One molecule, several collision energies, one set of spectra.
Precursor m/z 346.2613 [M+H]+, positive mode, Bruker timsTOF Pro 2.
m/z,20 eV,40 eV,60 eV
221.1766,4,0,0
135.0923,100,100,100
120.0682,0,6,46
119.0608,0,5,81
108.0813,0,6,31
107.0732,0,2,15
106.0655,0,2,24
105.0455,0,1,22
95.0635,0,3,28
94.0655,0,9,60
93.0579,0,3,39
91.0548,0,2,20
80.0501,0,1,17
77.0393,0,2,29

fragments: 135.0923 C8H11N2+, 120.0682 C7H8N2+, 119.0608 C7H7N2+, 108.0813 C7H10N+, 107.0732 C7H9N+, 106.0655 C7H8N+, 105.0455 C6H5N2+, 94.0655 C6H8N+
formula: C19H31N5O
smiles: Cn1ncc(CN2CCN(C(=O)NC3CCCCC3)CC2)c1C1CC1
